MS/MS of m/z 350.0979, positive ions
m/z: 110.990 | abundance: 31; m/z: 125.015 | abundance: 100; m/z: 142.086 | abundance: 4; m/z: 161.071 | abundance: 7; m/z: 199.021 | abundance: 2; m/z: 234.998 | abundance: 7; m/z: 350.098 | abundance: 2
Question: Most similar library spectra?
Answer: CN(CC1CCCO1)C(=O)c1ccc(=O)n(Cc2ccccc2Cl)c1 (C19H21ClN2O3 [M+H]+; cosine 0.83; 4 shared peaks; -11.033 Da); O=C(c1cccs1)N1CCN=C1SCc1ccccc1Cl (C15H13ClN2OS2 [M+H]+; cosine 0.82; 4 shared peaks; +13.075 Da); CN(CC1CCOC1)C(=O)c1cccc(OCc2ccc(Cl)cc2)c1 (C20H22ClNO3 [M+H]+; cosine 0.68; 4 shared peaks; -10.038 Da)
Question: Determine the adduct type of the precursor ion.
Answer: [M+H]+
Question: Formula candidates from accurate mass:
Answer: C11H19F4N3OS2 (+0.2 ppm), C18H20ClNO2S (+0.8 ppm), C19H12F5N (+4.7 ppm), C11H23Cl2FN3O2P (+4.9 ppm); 46 CHNOPSFCl formulas within 5 ppm
Question: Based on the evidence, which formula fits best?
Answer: C18H20ClNO2S
Question: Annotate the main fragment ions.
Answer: 142.086 C7H12NO2+, 125.015 C7H6Cl+, 110.990 C5H3OS+
Question: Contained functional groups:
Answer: amide, benzene ring, piperidine, thiophene, aryl chloride
Question: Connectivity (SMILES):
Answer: O=C(c1ccsc1)N1CCC(COCc2ccc(Cl)cc2)CC1
Question: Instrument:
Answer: Orbitrap ID-X
Question: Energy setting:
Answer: NCE 30
